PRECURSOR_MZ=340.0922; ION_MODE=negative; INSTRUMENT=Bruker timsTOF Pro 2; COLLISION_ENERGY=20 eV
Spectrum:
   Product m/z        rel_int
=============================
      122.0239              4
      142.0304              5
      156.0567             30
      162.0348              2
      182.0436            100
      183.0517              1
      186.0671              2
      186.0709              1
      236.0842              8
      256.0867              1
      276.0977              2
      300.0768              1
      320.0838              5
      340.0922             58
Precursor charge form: [M-H]-
State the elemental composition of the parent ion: C15H13F3N3O3-
Q: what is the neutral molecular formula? C15H14F3N3O3
How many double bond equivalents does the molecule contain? 9
Contained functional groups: carboxylic acid, amide, pyridine, pyrrolidine, imidazole, trifluoromethyl
Identify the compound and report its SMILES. O=C(O)C1CN(C(=O)Cc2cn3ccccc3n2)CC1C(F)(F)F
